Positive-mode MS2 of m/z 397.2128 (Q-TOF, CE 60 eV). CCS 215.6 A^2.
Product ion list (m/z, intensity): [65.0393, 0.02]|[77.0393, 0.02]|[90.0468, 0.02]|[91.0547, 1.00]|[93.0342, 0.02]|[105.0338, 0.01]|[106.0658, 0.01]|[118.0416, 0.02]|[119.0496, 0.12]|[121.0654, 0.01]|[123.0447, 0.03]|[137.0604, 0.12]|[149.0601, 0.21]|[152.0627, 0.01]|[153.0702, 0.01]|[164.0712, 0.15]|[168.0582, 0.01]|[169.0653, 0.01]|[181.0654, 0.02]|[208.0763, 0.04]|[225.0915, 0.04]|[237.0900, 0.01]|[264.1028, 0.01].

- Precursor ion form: [M+H]+
- Molecular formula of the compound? C23H28N2O4
- Name: N-[(2,3-dihydro-1,4-benzodioxin-6-yl)methyl]-4-[(2,6-dimethylmorpholin-4-yl)methyl]benzamide
- 2D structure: CC1CN(Cc2ccc(C(=O)NCc3ccc4c(c3)OCCO4)cc2)CC(C)O1
